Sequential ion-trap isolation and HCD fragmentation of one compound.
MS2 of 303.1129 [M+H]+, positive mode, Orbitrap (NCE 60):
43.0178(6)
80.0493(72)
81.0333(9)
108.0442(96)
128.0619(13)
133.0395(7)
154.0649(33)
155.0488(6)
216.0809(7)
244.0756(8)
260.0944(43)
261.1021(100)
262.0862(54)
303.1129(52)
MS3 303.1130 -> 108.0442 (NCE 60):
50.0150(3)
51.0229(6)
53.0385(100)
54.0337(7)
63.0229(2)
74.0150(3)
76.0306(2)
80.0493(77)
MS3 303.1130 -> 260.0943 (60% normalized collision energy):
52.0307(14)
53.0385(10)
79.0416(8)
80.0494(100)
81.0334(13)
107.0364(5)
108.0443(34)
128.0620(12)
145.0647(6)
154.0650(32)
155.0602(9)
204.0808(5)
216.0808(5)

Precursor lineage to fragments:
C19H15N2O2+ -(C2H3O)-> C17H12N2O+
Chemical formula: C19H14N2O2
Structure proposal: CC(=O)Nc1ccc2oc(-c3cccc4ccccc34)nc2c1
Name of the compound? N-[2-(naphthalen-1-yl)-1,3-benzoxazol-5-yl]acetamide
